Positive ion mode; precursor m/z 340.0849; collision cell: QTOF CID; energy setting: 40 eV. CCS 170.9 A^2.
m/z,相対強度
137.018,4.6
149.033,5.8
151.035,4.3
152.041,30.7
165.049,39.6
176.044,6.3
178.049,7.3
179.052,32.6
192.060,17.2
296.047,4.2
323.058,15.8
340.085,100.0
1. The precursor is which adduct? [M+H]+
2. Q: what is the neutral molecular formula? C14H12F3N5S
3. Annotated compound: 5,6-dimethyl-N-{[4-(trifluoromethyl)pyrimidin-2-yl]methyl}thieno[2,3-d]pyrimidin-4-amine
4. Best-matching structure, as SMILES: Cc1sc2ncnc(NCc3nccc(C(F)(F)F)n3)c2c1C
